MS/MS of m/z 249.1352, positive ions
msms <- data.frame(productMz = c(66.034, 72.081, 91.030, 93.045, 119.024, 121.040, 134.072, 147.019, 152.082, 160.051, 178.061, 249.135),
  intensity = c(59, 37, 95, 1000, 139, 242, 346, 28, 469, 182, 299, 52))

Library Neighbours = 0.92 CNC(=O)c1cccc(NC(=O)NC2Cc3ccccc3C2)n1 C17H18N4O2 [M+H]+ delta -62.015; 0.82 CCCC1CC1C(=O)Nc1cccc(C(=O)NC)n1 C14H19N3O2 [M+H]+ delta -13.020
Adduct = [M+H]+
Formula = C12H16N4O2
Fragments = 178.061 C8H8N3O2+; 160.051 C8H6N3O+; 152.082 C7H10N3O+; 134.072 C7H8N3+; 121.040 C6H5N2O+; 119.024 C6H3N2O+; 93.045 C5H5N2+; 91.030 C5H3N2+
Rdbe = 7
Smiles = C=C(C)CNC(=O)Nc1cccc(C(=O)NC)n1
Name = N-methyl-6-{[(2-methylprop-2-en-1-yl)carbamoyl]amino}pyridine-2-carboxamide
Instrument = Bruker timsTOF Pro 2
Collision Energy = 20/40/60 eV combined
Ccs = 159.5
